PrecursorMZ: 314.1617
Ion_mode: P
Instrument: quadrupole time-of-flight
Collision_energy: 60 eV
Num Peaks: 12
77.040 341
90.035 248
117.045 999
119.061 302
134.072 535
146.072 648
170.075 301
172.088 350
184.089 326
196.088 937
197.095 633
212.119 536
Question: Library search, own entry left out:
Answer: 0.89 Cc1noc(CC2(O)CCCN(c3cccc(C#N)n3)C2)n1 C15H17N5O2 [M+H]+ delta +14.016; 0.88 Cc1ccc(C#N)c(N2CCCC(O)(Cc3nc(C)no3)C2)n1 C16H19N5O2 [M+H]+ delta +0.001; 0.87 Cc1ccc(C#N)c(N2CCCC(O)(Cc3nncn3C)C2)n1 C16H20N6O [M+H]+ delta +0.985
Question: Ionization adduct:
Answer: [M+H]+
Question: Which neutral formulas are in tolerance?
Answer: C8H21ClFN9O (+0.8 ppm), C10H25Cl2N7 (-1.4 ppm), C16H19N5O2 (+1.8 ppm), C10H24ClN5O4 (+8.8 ppm), C14H18F3N5 (+9.6 ppm); 28 CHNOPSFCl formulas within 10 ppm
Question: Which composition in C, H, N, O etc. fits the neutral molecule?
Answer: C16H19N5O2
Question: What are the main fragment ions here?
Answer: 196.088 C12H10N3+; 146.072 C8H8N3+; 117.045 C7H5N2+
Question: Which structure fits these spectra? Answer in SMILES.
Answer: Cc1noc(CC2(O)CCCN(c3nccc(C)c3C#N)C2)n1
